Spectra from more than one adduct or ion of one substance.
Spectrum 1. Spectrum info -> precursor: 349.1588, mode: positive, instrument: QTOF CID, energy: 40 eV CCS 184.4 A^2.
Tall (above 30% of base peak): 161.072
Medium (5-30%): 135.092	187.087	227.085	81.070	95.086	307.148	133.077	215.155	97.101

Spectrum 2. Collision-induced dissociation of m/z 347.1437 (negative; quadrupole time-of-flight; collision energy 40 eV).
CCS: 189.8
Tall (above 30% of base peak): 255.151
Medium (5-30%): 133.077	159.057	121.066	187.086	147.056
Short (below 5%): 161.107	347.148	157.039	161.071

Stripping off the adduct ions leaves 348.1515 from 349.1588 as [M+H]+, 348.1510 from 347.1437 as [M-H]-.
- From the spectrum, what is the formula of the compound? C18H24N2O3S
- Top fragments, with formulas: from the [M+H]+ precursor, 187.087 C11H11N2O+; 161.072 C9H9N2O+; 135.092 C8H11N2+; 95.086 C7H11+; 81.070 C6H9+
- SMILES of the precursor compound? Cc1ccc(NC(=O)CC2=CCCCC2)cc1N1CCCS1(=O)=O
